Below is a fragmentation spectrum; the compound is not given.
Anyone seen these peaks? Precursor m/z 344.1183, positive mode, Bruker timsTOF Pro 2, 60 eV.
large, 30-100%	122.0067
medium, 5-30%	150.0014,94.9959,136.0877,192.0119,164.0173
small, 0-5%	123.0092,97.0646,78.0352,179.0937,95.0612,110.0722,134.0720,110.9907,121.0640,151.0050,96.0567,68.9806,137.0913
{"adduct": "[M+H]+", "fragments": "150.0014 C7H4NOS+; 136.0877 C7H10N3+; 122.0067 C6H4NS+", "formula": "C16H17N5O2S", "smiles": "Cc1oc(-c2cccs2)nc1C(=O)NC1CCc2nnc(C)n2C1"}
